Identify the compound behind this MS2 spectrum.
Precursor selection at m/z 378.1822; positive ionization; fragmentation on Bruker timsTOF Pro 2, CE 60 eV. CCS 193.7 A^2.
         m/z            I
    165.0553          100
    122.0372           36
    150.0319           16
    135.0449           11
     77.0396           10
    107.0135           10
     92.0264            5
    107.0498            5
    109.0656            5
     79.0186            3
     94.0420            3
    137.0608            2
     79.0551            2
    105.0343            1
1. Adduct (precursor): [M+H]+
2. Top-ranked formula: C22H23N3O3
3. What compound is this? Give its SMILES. c1cccc(-n2nc(C3CC3)c(C)c2NC(=O)c2ccc(OC)cc2OC)c1
4. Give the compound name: N-(3-cyclopropyl-4-methyl-1-phenyl-1H-pyrazol-5-yl)-2,4-dimethoxybenzamide
